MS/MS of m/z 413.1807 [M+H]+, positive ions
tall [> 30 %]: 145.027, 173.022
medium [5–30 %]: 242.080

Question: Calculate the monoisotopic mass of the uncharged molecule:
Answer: 412.1722
Question: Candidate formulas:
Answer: C14H29N4O8P (+2.7 ppm), C19H23F3N4O3 (+2.9 ppm), C12H26FN8O5P (-3.3 ppm), C11H22F6N8O2 (-8.7 ppm), C25H29FS2 (+9.6 ppm); 136 CHNOPSFCl formulas within 10 ppm
Question: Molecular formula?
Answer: C19H23F3N4O3
Question: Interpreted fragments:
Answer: 242.080 C12H11F3NO+; 173.022 C8H4F3O+; 145.027 C7H4F3+
Question: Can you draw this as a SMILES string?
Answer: CC(C(=O)NC(=O)NC1CC1)N1CCN(C(=O)c2ccccc2C(F)(F)F)CC1
Question: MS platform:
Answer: Bruker timsTOF Pro 2
Question: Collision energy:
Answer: 60 eV
Question: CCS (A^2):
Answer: 195.4
